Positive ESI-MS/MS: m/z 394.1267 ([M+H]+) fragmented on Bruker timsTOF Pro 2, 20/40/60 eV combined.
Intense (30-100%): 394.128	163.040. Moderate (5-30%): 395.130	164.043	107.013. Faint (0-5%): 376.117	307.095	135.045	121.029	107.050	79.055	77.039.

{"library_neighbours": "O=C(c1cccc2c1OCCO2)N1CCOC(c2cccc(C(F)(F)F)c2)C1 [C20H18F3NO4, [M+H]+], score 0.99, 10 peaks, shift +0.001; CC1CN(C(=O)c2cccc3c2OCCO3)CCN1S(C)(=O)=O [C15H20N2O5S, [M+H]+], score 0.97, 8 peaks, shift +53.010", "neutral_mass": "393.1188", "candidate_formulas": "C20H18F3NO4 (+1.6 ppm), C18H15N7O4 (+2.2 ppm), C18H16ClN9 (-5.8 ppm); 139 CHNOPSFCl formulas within 10 ppm", "formula": "C20H18F3NO4", "precursor_ion": "C20H19F3NO4+", "fragments": "307.095 C19H15O4+; 107.013 C6H3O2+", "smiles": "FC(F)(F)c1ccc(C2CN(C(=O)c3cccc4c3OCCO4)CCO2)cc1"}
